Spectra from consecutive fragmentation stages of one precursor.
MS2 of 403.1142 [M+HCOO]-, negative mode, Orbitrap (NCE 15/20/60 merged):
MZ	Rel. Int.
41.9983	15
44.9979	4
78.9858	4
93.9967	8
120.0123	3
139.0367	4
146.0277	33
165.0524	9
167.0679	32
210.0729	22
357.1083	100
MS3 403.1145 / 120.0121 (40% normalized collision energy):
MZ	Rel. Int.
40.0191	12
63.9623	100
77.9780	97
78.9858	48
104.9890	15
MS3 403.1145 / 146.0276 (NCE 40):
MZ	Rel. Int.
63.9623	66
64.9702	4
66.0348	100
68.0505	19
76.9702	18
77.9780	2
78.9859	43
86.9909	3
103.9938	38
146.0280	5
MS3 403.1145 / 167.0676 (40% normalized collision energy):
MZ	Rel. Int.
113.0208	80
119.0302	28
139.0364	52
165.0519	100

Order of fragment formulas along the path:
C17H21F2N2O5S-, minus C14H15F2NO3 gives C3H6NO2S-
C17H21F2N2O5S-, minus C7H12N2O5S gives C10H9F2-
Based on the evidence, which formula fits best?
C16H20F2N2O3S
SMILES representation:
CC1(c2ccc(F)c(F)c2)CC1C(=O)NC1CC(NS(C)(=O)=O)C1
